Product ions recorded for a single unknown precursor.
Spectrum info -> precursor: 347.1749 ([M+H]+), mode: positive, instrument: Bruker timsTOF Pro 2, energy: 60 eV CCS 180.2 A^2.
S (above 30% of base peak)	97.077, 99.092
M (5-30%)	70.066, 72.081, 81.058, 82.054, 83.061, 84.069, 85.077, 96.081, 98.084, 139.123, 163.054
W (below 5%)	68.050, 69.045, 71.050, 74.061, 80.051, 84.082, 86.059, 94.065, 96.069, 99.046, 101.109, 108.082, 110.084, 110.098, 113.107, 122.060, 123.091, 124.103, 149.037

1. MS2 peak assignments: 99.092 C5H11N2+, 97.077 C5H9N2+, 70.066 C4H8N+
2. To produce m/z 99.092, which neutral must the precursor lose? C9H16N2O4S
3. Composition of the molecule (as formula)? C14H26N4O4S
4. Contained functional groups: carboxylic acid, tertiary amine, sulfonamide, piperazine
5. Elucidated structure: CN1CCN(S(=O)(=O)N2CCN(C(C(=O)O)C3CC3)CC2)CC1
